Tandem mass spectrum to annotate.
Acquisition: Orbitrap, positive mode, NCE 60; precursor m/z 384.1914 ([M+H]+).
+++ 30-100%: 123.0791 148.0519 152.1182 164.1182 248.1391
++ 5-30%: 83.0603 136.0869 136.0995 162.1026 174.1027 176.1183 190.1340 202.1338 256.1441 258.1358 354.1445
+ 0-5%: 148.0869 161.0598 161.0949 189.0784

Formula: C21H25N3O4
Rdbe: 11
Smiles: CCCc1nc(C)cc(N2CC3c4cccc(OC)c4OCC3(C(=O)O)C2)n1
